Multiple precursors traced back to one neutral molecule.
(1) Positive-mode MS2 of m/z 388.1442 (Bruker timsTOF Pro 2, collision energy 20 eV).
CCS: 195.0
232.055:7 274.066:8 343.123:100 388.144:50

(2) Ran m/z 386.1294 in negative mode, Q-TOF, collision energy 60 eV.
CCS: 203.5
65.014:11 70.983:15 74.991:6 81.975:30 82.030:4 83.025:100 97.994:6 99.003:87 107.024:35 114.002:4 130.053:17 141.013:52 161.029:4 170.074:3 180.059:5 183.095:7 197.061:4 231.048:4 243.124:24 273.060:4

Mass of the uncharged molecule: 387.1369 from 388.1442 as [M+H]+; 387.1367 from 386.1294 as [M-H]-.
{"formula": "C18H21N5O3S", "fragments": "from the [M-H]- precursor, 141.013 C5H5N2OS-; 130.053 C8H6N2-; 99.003 C3H3N2S-; 83.025 C3H3N2O-; 81.975 C3NS-", "smiles": "CC(=O)Nc1nc(C(=O)Nc2cccc(CN3CCCC3C(N)=O)c2)cs1"}
